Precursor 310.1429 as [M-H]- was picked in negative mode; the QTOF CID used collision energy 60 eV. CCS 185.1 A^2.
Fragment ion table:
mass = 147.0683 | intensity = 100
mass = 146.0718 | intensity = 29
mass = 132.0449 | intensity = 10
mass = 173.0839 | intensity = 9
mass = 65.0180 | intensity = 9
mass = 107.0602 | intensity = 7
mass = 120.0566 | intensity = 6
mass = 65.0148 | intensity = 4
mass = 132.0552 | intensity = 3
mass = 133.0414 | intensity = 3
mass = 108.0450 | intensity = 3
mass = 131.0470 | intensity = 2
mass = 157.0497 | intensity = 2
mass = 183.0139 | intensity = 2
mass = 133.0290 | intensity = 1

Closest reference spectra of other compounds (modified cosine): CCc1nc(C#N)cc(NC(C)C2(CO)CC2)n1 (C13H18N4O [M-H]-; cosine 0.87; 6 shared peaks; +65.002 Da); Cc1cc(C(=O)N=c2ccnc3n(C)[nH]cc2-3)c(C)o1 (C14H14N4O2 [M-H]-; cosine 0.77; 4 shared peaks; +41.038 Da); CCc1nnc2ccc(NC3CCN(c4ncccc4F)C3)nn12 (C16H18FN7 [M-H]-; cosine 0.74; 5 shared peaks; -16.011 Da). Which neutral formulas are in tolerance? C15H17N7O (+2.3 ppm), C13H22N5O2P (-3.0 ppm), C9H19F2N7O3 (-5.0 ppm), C16H22FNO4 (-10.0 ppm); 32 CHNOPSFCl formulas within 10 ppm. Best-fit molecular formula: C15H17N7O. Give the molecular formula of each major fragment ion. 146.0718 C8H8N3-, 132.0449 C8H6NO-, 120.0566 C6H6N3-, 107.0602 C6H7N2-, 65.0148 C3HN2-. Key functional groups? nitrile; pyrrolidine; pyrimidine. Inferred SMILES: CCc1nc(C#N)cc(N2CCC(c3cc(O)nc(N)n3)C2)n1.
